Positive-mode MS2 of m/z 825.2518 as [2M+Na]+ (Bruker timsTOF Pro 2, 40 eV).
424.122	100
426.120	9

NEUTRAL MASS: 401.1310
FORMULA: C22H19N5OS
